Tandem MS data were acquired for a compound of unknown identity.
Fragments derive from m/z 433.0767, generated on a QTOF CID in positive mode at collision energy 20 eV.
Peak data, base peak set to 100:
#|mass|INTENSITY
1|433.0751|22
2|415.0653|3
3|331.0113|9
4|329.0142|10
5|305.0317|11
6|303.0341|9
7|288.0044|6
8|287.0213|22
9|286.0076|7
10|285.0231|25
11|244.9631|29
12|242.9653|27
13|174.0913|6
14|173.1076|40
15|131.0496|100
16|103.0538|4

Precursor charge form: [M+H]+. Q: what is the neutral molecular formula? C20H21BrN2O4. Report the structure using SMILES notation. COc1cc(C(=O)N2CCNC(=O)CC2c2ccccc2)cc(OC)c1Br.
